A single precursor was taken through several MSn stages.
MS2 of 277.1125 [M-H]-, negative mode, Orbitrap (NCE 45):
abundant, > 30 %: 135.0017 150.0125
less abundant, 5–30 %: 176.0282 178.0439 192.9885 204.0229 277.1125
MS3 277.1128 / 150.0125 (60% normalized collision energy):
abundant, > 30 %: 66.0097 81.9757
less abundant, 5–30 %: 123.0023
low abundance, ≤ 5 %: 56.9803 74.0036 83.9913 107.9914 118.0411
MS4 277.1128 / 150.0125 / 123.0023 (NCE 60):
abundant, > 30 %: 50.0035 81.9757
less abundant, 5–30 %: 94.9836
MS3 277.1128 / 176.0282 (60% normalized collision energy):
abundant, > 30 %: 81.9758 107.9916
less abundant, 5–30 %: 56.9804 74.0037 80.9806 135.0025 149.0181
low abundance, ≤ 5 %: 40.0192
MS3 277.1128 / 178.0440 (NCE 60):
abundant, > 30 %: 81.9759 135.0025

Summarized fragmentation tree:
C13H17N4OS-, minus C7H13NO gives C6H4N3S-, minus CHN gives C5H3N2S-
C13H17N4OS-, minus C5H11NO gives C8H6N3S-
C13H17N4OS-, minus C5H9NO gives C8H8N3S-
Q: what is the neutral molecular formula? C13H18N4OS. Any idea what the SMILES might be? CC(Nc1ncnc2ccsc12)C(=O)NC(C)(C)C.
